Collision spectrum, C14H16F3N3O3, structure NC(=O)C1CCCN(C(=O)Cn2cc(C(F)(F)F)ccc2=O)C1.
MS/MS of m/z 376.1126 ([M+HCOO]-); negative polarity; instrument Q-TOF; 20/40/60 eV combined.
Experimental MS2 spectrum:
m/z (Th): 110.0421, 129.0149, 136.0201, 156.0263, 162.0169, 176.0327, 270.0881, 290.0946, 310.1014, 330.1075
RA: 5, 3, 4, 5, 26, 5, 5, 12, 21, 100
